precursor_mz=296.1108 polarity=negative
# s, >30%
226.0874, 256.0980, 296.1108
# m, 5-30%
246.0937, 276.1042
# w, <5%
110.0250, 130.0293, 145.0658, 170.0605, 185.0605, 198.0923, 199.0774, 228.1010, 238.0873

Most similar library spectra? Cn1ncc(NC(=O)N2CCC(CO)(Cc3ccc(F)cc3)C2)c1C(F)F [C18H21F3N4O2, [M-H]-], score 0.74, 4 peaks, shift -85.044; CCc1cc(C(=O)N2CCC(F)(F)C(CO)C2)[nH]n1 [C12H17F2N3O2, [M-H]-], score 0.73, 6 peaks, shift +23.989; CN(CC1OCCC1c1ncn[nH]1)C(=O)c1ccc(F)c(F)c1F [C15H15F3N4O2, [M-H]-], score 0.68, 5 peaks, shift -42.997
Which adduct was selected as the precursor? [M-H]-
Formula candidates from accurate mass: C15H17F2NO3 (+1.4 ppm), C13H19F4NS (+2.2 ppm), C9H19N3O8 (+2.9 ppm), C8H20FN7S2 (-8.4 ppm), C12H21F2NO3S (-9.9 ppm); 28 CHNOPSFCl formulas within 10 ppm
Molecular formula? C15H17F2NO3
Total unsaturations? 7
SMILES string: CCc1ccc2occ(C(=O)NC(CCO)C(F)F)c2c1
MS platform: Bruker timsTOF Pro 2
CE: 20 eV
CCS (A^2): 167.6
